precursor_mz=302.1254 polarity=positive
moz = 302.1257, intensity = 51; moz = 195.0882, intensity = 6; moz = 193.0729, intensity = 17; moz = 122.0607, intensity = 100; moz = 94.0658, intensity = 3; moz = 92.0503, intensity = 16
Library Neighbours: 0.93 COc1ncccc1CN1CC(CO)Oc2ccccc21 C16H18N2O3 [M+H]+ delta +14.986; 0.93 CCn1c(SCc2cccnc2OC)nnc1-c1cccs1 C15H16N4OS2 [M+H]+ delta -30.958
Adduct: [M+H]+
Candidate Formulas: C14H15N5O3 (+2.1 ppm), C10H19F3N3O2P (+4.7 ppm), C9H24ClN5S2 (+6.5 ppm), C14H18ClF2N3 (+7.9 ppm); 33 CHNOPSFCl formulas within 10 ppm
Formula: C14H15N5O3
Fragments: 195.0882 C8H11N4O2+, 193.0729 C8H9N4O2+, 122.0607 C7H8NO+, 94.0658 C6H8N+, 92.0503 C6H6N+
Smiles: COc1ncccc1Cn1cnc2c1c(=O)n(C)c(=O)n2C
Instrument: Bruker timsTOF Pro 2
Collision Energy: 20 eV
Ccs: 167.9
